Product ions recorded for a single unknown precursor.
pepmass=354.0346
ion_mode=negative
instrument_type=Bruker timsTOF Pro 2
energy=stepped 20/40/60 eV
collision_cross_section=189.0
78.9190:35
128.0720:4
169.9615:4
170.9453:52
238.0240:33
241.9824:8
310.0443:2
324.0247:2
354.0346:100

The [M-H]- assignment implies a neutral mass of 354.0346 + 1.0073 = 355.0419 Da.
Allowing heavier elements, C15H18BrNO4 fits at -0.1 ppm (RDBE 7).
Key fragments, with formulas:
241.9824 C9H9BrNO2-, loss of C6H8O2
238.0240 C11H13BrN-, loss of C4H4O4
170.9453 C6H4BrO-, loss of C9H13NO3
128.0720 C6H10NO2-, loss of C9H7BrO2
78.9190 Br-, loss of C15H17NO4; bromide
Each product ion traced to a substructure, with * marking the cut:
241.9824 *N(*)C(=O)C(C)Oc1cccc(Br)c1
170.9453 *Oc1cccc(Br)c1
128.0720 *N1CCC(C)(C(=O)O)C1
Candidate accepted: CC(Oc1cccc(Br)c1)C(=O)N1CCC(C)(C(=O)O)C1, C15H18BrNO4.
